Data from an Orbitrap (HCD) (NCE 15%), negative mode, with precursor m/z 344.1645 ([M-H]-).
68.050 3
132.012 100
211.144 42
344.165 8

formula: C15H27N3O4S
groups: amide; lactam; sulfonamide; piperazine
smiles: CC(C)N1C(=O)CN(C(=O)CC2(C)CCS(=O)(=O)N2)CC1(C)C
